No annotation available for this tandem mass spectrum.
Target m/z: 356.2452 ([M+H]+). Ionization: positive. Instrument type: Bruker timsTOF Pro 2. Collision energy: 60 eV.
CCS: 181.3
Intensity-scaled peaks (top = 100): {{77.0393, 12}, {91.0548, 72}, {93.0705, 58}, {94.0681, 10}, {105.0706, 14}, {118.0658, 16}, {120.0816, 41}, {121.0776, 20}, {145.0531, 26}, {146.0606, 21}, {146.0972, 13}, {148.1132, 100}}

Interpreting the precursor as [M+H]+ gives M = 356.2452 - 1.0073, i.e. 355.2379 Da.
18 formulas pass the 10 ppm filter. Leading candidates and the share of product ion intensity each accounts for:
C17H30FN5O2 -1.2 ppm, 92%
C20H29N5O +2.0 ppm, 92%
C18H34N3O2P -2.6 ppm, 92%
C17H33N5OS -7.5 ppm, 81%
C20H34FNOS +9.6 ppm, 81%
Parsimony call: C20H29N5O (+2.0 ppm, RDBE 9) beats C17H30FN5O2, which covers the fragments equally but needs more heteroatom kinds.
Interpreting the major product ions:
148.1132 C10H14N+, loss of C10H16N4O
121.0776 C7H9N2+, loss of C13H21N3O
120.0816 C8H10N+, loss of C12H20N4O
118.0658 C8H8N+, loss of C12H22N4O
105.0706 C8H9+, loss of C12H21N5O
93.0705 C7H9+, loss of C13H21N5O
91.0548 C7H7+, loss of C13H23N5O; benzyl/tropylium
Candidate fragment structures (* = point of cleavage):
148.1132 *Cc1ccc(CN(C)C)cc1
121.0776 *C1CCc2[nH]ncc2C1
105.0706 *Cc1ccc(C*)cc1
Spectrum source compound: CCN(Cc1ccc(CN(C)C)cc1)C(=O)NC1CCc2[nH]ncc2C1, C20H29N5O.
Stereochemistry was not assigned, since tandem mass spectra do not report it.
